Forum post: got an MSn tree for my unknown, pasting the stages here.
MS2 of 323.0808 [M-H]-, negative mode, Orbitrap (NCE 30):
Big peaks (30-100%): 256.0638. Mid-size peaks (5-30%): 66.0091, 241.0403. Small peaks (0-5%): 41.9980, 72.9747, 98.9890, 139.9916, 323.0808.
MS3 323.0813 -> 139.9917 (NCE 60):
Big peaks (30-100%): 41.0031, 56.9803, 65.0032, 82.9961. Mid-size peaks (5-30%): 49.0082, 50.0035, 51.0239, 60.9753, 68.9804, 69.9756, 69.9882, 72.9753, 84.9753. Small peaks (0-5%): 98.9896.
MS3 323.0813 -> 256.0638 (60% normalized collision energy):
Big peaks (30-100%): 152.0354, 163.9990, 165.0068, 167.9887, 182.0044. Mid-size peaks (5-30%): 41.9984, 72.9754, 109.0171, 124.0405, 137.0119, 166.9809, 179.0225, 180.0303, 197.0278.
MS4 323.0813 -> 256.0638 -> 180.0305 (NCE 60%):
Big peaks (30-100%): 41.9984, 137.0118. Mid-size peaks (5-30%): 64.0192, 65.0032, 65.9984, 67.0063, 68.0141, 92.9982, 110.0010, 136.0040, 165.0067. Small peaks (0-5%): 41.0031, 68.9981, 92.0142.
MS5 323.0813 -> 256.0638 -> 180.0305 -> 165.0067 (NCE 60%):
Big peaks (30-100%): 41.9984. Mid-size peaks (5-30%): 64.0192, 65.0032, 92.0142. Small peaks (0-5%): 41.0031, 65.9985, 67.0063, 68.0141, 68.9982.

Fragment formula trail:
C13H15N4O4S- -(C9H13NO3)-> C4H2N3OS-
C13H15N4O4S- -(C2HN3)-> C11H14NO4S-
FORMULA: C13H16N4O4S
SMILES: COc1cc(NC(=O)CSc2cn[nH]n2)cc(OC)c1OC
